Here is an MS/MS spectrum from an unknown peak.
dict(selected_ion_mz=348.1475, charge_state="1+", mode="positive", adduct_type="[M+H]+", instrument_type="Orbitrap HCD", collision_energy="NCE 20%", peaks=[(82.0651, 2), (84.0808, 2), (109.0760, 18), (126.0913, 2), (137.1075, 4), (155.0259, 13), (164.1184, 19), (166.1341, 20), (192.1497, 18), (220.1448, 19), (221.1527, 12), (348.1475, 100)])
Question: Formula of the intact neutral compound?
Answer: C18H22ClN3O2
Question: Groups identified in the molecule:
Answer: amide, benzene ring, piperidine, pyrazole, aryl chloride
Question: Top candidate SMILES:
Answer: c1cnn(C)c1C1CCN(C(=O)C(C)Oc2ccccc2Cl)CC1
